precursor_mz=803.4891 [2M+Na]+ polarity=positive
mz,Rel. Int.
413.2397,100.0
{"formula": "C20H33F3N2O2", "precursor_ion": "C40H66F6N4NaO4+", "instrument": "Bruker timsTOF Pro 2", "collision_energy": "40 eV", "ccs": "277.8"}
